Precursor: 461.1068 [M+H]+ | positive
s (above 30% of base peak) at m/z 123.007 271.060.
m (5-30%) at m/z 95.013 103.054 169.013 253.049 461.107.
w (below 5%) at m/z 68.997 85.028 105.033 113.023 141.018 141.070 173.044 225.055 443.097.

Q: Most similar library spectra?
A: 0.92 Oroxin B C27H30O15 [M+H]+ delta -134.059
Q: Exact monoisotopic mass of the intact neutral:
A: 460.1006
Q: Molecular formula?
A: C22H20O11
Q: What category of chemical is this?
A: Phenylpropanoids and polyketides / Flavonoids
Q: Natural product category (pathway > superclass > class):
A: Shikimates and Phenylpropanoids > Flavonoids > Flavones
Q: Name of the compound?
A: Baicalin methyl ester
Q: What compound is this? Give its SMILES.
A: COC(=O)C1OC(Oc2cc3oc(-c4ccccc4)cc(=O)c3c(O)c2O)C(O)C(O)C1O
Q: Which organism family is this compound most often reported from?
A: Lamiaceae
Q: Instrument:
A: Orbitrap ID-X, MSn scans merged into one pseudo-MS2
Q: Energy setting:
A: NCE 15/20/40/60 merged
